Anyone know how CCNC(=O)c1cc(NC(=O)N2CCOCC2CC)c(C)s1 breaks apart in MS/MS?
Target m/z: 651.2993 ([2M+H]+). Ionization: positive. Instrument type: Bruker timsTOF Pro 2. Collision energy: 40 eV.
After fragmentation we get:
#1 (116.1078,32)
#2 (142.0876,10)
#3 (211.0537,34)
#4 (326.1534,100)
Collision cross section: 249.3
